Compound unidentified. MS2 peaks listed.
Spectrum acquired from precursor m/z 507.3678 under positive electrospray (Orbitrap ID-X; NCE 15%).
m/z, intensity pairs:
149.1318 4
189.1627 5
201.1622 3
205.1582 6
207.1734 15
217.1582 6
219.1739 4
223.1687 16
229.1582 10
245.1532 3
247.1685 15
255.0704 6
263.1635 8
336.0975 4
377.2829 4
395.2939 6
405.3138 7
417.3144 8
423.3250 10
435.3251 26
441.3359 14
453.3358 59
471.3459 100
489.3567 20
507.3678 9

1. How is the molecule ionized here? [M+H]+
2. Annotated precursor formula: C30H51O6+
3. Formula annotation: C30H50O6
4. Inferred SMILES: CC1(C)CC2C3=CCC4C5(C)CCC(O)C(C)(CO)C5CCC4(C)C3(C)CC(O)C2(CO)C(O)C1O
5. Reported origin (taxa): Gymnema sylvestre, Camellia sasanqua, Camellia oleifera and others
